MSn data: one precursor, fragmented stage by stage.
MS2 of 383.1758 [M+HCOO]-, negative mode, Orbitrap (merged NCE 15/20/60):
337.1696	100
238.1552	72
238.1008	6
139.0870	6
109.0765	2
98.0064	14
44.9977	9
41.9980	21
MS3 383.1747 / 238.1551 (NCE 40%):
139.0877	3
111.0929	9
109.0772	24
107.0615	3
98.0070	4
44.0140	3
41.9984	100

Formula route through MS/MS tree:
C17H27N4O4S-, minus C5H7NO2S gives C12H20N3O2-
Formula	C16H26N4O2S
Smiles	CC(C)(C)NC(=O)N1CCC(CNC(=O)Nc2cccs2)CC1
